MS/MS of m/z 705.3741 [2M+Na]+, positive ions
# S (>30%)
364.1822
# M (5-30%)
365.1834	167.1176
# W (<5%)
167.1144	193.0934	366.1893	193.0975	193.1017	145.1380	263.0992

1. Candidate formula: C17H25F2N3O2
2. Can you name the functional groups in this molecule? amide, urea, benzene ring, aryl fluoride
3. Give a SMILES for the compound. Fc1ccc(F)cc1C(CC)NC(=O)NC(C)CC(=O)NC(C)C
4. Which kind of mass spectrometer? Bruker timsTOF Pro 2
5. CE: 60 eV
6. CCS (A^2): 260.1
